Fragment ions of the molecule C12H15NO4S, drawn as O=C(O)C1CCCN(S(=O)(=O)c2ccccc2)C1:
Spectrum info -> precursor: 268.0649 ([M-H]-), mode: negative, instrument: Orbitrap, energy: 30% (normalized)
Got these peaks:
Big peaks, > 30 %:
224.074 [C11H14NO2S-]
Mid-size peaks, 5–30 %:
141.001 [C6H5O2S-] / 156.012 [C6H6NO2S-]
